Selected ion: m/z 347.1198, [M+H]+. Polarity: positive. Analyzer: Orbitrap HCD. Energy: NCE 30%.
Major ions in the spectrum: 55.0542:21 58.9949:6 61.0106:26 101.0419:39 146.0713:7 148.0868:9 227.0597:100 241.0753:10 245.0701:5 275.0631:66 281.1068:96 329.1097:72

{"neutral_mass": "346.1133", "precursor_ion": "C13H23N4O3S2+", "fragments": "329.1097 C13H21N4O2S2+; 281.1068 C12H17N4O2S+; 275.0631 C9H15N4O2S2+; 227.0597 C8H11N4O2S+; 101.0419 C5H9S+", "neutral_losses": "H2O (water) to 329.1097", "formula": "C13H22N4O3S2", "rdbe": "5", "groups": "alcohol, aniline nitrogen, sulfonamide, thioether", "smiles": "CSCC(C)(O)CNc1ccc(S(=O)(=O)NCC2CC2)nn1", "name": "N-(cyclopropylmethyl)-6-{[2-hydroxy-2-methyl-3-(methylsulfanyl)propyl]amino}pyridazine-3-sulfonamide"}
